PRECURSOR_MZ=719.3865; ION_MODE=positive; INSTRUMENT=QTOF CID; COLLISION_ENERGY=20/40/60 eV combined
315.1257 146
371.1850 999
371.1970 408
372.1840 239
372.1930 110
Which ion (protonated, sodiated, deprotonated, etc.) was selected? [2M+Na]+. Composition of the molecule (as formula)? C18H28N4OS. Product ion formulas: 315.1257 C14H20N4NaOS+. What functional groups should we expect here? urea; thiophene; pyrazole. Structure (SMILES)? CN(Cc1cccs1)C(=O)Nc1cc(C(C)(C)C)nn1C(C)(C)C.
